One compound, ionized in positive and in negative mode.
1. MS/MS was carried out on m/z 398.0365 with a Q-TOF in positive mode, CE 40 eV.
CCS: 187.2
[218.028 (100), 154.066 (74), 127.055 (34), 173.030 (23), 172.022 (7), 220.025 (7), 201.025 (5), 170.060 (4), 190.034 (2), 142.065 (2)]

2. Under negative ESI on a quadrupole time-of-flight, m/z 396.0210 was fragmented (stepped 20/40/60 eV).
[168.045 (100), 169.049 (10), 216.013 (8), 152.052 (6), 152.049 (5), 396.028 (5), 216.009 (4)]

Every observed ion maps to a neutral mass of 397.0292 from 398.0365 as [M+H]+, 397.0283 from 396.0210 as [M-H]-.
Empirical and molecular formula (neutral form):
C19H12ClN3O3S
What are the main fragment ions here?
from the [M-H]- precursor, 216.013 C11H6NO2S-, 152.052 C11H6N-
What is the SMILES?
O=S1(=O)c2cccc3cccc(c23)N1Cc1nc(-c2cccc(Cl)c2)no1
